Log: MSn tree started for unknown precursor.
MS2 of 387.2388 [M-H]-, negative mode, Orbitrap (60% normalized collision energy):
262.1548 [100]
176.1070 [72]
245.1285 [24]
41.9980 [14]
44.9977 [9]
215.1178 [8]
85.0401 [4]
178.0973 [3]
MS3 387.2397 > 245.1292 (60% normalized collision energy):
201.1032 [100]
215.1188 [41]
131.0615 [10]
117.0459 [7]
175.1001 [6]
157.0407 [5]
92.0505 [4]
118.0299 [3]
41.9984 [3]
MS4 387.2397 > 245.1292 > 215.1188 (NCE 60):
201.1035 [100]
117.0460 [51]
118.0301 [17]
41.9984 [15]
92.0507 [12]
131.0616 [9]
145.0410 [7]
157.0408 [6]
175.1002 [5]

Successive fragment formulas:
C21H31N4O3- -(C7H14N2O)-> C14H17N2O2- -(CH2O)-> C13H15N2O-
Formula:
C21H32N4O3
Annotated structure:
C(=O)(NCCNC(=O)NC1CCCCC1)c1ccc(NC(=O)C(C)(C)C)cc1
